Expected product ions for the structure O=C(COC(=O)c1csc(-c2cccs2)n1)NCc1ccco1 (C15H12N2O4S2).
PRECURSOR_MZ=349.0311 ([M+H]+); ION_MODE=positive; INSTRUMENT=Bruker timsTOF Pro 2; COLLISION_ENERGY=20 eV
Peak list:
TALL (above 30% of base peak) | 81.033 [C5H5O+] 193.974 [C8H4NOS2+]
MEDIUM (5-30%) | 195.970 251.979 [C10H6NO3S2+]
SHORT (below 5%) | 349.032 [C15H13N2O4S2+]
CCS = 178.0
